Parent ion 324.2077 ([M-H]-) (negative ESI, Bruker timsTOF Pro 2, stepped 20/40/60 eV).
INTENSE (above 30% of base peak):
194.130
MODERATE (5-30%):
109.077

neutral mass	325.2154
formula	C20H27N3O
fragments	194.130 C10H16N3O-, 109.077 C6H9N2-
smiles	CCCc1cc(C(=O)N(CCC)C2CCc3ccccc3C2)[nH]n1
